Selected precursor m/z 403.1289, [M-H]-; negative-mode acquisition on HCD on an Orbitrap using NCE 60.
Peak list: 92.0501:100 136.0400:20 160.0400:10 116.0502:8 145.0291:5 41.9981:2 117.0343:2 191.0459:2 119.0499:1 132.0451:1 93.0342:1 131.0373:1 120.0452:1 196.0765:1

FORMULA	C23H20N2O5
SMILES	O=C(O)c1ccc(NC(=O)C(Cc2ccc(O)cc2)NC(=O)c2ccccc2)cc1
NAME	bentiromide
